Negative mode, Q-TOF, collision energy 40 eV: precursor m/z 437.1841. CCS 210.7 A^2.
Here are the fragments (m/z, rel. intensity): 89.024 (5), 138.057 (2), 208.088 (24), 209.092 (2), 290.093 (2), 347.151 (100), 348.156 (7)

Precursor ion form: [M+CH3COO]-. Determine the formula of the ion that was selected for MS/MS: C23H25N4O5-. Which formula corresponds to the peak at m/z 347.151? C20H19N4O2-. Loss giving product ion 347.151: C3H6O3. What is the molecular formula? C21H22N4O3. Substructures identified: amide; benzene ring. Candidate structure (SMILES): CCOc1ccc2c(c1)C(NC(=O)c1cn(-c3cccc(C)c3)nn1)CCO2.
